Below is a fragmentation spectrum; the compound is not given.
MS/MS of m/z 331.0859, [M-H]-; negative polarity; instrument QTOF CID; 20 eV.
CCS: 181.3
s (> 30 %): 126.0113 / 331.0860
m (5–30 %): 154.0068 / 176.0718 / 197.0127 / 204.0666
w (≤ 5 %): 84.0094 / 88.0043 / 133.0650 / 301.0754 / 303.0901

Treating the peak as [M-H]- leaves a neutral of 331.0859 + 1.0073 = 332.0932 Da.
82 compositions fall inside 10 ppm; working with C17H17ClN2O3 (+1.2 ppm; RDBE 10).
Identify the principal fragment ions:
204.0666 C11H10NO3-, loss of C6H6ClN
197.0127 C8H6ClN2O2-, loss of C9H10O
176.0718 C10H10NO2-, loss of C7H6ClNO
154.0068 C7H5ClNO-, loss of C10H11NO2
133.0650 C9H9O-, loss of C8H7ClN2O2
126.0113 C6H5ClN-, loss of C11H11NO3
Bond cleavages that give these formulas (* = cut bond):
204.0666 *C(=O)C(=O)NC(CO)Cc1ccccc1
197.0127 *NC(=O)C(=O)Nc1cccc(Cl)c1
176.0718 *C(=O)NC(CO)Cc1ccccc1
154.0068 *C(=O)Nc1cccc(Cl)c1
Conclusion: N'-(3-chlorophenyl)-N-[(2R)-1-hydroxy-3-phenylpropan-2-yl]ethanediamide, C17H17ClN2O3, O=C(Nc1cccc(Cl)c1)C(=O)NC(CO)Cc1ccccc1.
